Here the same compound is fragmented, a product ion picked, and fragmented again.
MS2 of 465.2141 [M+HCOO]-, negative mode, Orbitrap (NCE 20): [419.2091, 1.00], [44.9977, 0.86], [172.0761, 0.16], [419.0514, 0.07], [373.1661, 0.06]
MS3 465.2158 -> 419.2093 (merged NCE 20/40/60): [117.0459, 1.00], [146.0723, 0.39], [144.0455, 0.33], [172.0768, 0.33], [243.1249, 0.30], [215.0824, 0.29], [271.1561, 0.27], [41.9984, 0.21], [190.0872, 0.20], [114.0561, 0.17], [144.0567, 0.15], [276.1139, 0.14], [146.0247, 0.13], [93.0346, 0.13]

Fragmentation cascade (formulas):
C25H29N4O5- -(CH2O2)-> C24H27N4O3-
FORMULA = C24H28N4O3
SMILES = CCOc1ccccc1C(=O)N1CCCC1C(=O)NCc1nc2ccccc2n1CC
